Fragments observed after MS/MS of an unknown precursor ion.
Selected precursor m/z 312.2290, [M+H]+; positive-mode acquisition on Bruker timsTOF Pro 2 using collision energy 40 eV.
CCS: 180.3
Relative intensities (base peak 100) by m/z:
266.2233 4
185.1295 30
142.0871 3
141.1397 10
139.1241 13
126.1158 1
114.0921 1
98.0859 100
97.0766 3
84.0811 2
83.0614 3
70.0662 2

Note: [M+H]+ assumed; M = 312.2290 - 1.0073 = 311.2217 Da.
For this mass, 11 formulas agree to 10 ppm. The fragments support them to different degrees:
C9H29N9OS +0.5 ppm, 28%
C16H29N3O3 +2.7 ppm, 42%
C14H26FN7 -5.3 ppm, 22%
C10H30N7O2P +6.0 ppm, 11%
With C16H29N3O3, the peak at m/z 266.2233 becomes C15H28N3O+; with C9H29N9OS it stays unassigned.
Scoring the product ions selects C16H29N3O3 (mass error +2.7 ppm, RDBE 4).
Annotated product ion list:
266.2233 C15H28N3O+, loss of formic acid (or H2O + CO) (CH2O2)
185.1295 C9H17N2O2+, loss of C7H13NO
141.1397 C8H17N2+, loss of C8H13NO3
139.1241 C8H15N2+, loss of C8H15NO3
98.0859 C5H10N2+, loss of C11H20NO3
Rough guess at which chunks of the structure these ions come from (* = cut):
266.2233 *C(CC)N1CCN(CC(=O)N2CCCCCC2)CC1
185.1295 *CN1CCN(C(CC)C(=O)O)CC1
141.1397 *CN1CCN(C(*)CC)CC1
139.1241 *CN1CCN(C(*)CC)CC1
Answer: 2-{4-[2-(azepan-1-yl)-2-oxoethyl]piperazin-1-yl}butanoic acid; C16H29N3O3; CCC(C(=O)O)N1CCN(CC(=O)N2CCCCCC2)CC1
